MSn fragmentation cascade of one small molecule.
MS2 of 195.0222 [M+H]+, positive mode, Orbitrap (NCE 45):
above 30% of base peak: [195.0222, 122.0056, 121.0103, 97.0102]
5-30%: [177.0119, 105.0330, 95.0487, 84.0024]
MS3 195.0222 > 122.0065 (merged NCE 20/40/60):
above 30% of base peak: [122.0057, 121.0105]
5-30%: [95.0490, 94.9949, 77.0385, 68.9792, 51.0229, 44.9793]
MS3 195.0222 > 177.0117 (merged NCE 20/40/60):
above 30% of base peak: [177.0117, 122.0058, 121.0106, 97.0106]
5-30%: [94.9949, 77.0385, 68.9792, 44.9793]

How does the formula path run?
C8H7N2O2S+ -(H2O)-> C8H5N2OS+
Formula	C8H6N2O2S
Smiles	O=C(O)c1cc(-c2cccs2)[nH]n1
